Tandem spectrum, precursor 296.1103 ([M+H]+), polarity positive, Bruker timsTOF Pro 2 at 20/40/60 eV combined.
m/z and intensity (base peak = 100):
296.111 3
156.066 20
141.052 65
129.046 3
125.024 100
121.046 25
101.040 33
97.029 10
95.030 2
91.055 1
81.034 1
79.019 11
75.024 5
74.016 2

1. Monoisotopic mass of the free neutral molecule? 295.1020
2. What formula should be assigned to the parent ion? C15H16F2NO3+
3. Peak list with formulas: 156.066 C7H10NO3+, 141.052 C8H7F2+, 125.024 C6H5O3+
4. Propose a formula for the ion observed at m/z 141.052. C8H7F2+
5. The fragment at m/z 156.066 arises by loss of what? C8H6F2
6. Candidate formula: C15H15F2NO3
7. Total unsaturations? 8
8. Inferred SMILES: CC(c1cc(F)ccc1F)N(C)Cc1ccc(C(=O)O)o1
